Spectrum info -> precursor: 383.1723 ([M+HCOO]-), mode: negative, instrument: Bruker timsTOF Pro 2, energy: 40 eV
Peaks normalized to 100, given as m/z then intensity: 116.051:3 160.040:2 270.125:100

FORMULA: C19H22N4O2
GROUPS: amide, nitrile, benzene ring, indole, pyrrolidine
SMILES: N#CCCCn1cc(C(=O)N2CCC(CC(N)=O)C2)c2ccccc21
